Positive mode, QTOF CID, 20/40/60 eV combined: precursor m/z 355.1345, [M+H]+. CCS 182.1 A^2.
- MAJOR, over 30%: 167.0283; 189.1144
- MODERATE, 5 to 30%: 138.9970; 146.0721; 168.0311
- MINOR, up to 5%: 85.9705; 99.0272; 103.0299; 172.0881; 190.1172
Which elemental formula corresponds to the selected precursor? C17H19N6OS+. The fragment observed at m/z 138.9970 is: C5H3N2OS+. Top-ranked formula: C17H18N6OS. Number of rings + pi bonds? 12. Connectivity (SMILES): N#Cc1ccc(N2CCN(C(=O)Nc3nc(C4CC4)cs3)CC2)nc1.
